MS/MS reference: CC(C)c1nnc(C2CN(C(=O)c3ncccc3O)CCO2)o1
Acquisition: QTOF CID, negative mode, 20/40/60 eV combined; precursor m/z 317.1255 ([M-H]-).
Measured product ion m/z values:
(163.0513, 1000) "C8H7N2O2-"
(317.1262, 883) "C15H17N4O4-"
(111.0565, 805) "C5H7N2O-"
(153.0668, 387) "C7H9N2O2-"
(138.0196, 199)
(94.0294, 171) "C5H4NO-"
(133.0409, 98) "C7H5N2O-"
(119.0254, 74) "C6H3N2O-"
CCS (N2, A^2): 172.6
